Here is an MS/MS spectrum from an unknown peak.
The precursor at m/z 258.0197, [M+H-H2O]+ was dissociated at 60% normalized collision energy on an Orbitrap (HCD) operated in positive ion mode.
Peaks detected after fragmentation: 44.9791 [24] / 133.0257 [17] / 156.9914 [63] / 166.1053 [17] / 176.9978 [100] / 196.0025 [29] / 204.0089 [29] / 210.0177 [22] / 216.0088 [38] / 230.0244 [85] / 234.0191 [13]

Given [M+H-H2O]+, one obtains M = 258.0197 + 17.0033 = 275.0230 Da.
Formula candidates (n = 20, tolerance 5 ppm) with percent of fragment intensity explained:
C13H6FNO5 0.0 ppm, 87%
C11H8F3NO2S +0.7 ppm, 96%
C9H5N7O2S +1.6 ppm, 70%
C8H7ClFN5O3 +3.1 ppm, 87%
The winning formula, C11H8F3NO2S, shows a +0.7 ppm deviation and RDBE 7.
Key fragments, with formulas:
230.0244 C10H7F3NS+, loss of carbon monoxide (CO)
216.0088 C9H5F3NS+, loss of C2H2O
210.0177 C10H6F2NS+, loss of CHFO
204.0089 C8H5F3NS+, loss of C3H2O
196.0025 C9H4F2NS+, loss of C2H3FO
Annotation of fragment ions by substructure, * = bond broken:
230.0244 *CCc1nc2cc(C(F)(F)F)ccc2s1
216.0088 *Cc1nc2cc(C(F)(F)F)ccc2s1
204.0089 *c1nc2cc(C(F)(F)F)ccc2s1
The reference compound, O=C(O)CCc1nc2cc(C(F)(F)F)ccc2s1, has the formula C11H8F3NO2S.
